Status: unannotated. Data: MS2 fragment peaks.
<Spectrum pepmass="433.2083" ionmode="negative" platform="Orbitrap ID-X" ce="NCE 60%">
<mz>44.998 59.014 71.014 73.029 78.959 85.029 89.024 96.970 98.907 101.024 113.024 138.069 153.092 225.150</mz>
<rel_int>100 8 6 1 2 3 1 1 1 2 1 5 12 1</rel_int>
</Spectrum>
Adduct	[M+HCOO]-
Formula	C19H32O8
Smiles	CC(C=CC1(O)C(C)CC(=O)CC1(C)C)OC1OC(CO)C(O)C(O)C1O
Name	Dihydroroseoside
